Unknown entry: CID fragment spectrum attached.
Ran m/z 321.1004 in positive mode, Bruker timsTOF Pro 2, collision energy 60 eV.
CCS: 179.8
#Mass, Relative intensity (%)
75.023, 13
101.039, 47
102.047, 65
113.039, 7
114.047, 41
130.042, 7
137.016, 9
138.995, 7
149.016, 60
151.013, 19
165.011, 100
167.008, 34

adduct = [M+H]+
neutral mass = 320.0928
fragments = 165.011 C9H6ClO+, 149.016 C9H6Cl+, 114.047 C9H6+, 102.047 C8H6+, 101.039 C8H5+
formula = C16H17ClN2O3
rdbe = 9
groups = amide, benzene ring, piperazine, aryl chloride
smiles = CC(=O)N1CCN(C(=O)C2=Cc3cc(Cl)ccc3OC2)CC1
